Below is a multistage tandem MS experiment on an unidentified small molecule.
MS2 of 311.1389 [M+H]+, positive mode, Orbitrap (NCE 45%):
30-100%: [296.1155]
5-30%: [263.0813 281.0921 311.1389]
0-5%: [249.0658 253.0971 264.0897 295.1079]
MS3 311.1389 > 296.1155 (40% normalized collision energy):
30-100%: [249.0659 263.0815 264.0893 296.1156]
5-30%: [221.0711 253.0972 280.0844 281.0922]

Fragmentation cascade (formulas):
C18H19N2O3+ -(CH3)-> C17H16N2O3+
{"formula": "C18H18N2O3", "smiles": "COc1ccc(-c2ccnc3c(OC)ccc(N)c23)cc1OC"}
